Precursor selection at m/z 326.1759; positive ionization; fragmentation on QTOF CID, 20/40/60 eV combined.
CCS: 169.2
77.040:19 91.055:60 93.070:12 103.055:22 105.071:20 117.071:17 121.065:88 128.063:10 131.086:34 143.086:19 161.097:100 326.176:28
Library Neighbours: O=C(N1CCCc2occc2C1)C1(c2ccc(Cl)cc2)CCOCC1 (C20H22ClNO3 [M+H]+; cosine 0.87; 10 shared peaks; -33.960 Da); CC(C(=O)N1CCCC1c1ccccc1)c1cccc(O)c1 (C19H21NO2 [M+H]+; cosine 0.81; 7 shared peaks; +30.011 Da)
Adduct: [M+H]+
Candidate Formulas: C12H25ClFN5O2 (+1.7 ppm), C20H23NO3 (+2.6 ppm), C14H24N5O2P (+5.7 ppm); 29 CHNOPSFCl formulas within 10 ppm
Formula: C20H23NO3
Smiles: O=C(N1CCCc2occc2C1)C1(c2ccccc2)CCOCC1
